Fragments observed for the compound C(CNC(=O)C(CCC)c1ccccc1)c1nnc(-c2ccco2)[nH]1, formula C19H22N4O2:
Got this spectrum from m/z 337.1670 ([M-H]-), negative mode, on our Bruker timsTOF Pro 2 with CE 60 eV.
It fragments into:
strong (>30%): 120.058 [C6H6N3-] 148.053 [C7H6N3O-] 177.079 [C8H9N4O-]
medium (5-30%): 147.042 274.114
weak (<5%): 314.121
